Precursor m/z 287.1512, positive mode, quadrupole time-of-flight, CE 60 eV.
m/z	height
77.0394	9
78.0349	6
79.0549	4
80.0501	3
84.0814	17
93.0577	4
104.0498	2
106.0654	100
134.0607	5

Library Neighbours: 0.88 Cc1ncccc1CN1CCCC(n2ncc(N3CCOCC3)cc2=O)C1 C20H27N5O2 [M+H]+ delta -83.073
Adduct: [M+H]+
Candidate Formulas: C8H18N10S (+0.9 ppm), C15H18N4O2 (+3.3 ppm), C12H22ClF3N2 (+5.5 ppm), C10H18F4N4O (+7.9 ppm), C14H22O6 (+8.0 ppm); 22 CHNOPSFCl formulas within 10 ppm
Formula: C15H18N4O2
Precursor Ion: C15H19N4O2+
Fragments: 134.0607 C8H8NO+; 106.0654 C7H8N+; 93.0577 C6H7N+; 84.0814 C5H10N+; 78.0349 C5H4N+; 77.0394 C6H5+
Smiles: O=C(CCc1ccncc1)N1CCCCC1c1ncon1
